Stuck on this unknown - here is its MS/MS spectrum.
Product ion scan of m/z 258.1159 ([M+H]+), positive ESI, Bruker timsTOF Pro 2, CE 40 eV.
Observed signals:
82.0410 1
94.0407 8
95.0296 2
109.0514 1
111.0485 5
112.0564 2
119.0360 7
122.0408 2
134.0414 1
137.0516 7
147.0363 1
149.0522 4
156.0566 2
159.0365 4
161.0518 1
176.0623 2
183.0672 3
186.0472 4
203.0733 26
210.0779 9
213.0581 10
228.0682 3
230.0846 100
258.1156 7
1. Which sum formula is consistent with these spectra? C13H12FN5
2. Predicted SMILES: CCn1cnc2c(Nc3ccc(F)cc3)ncnc21
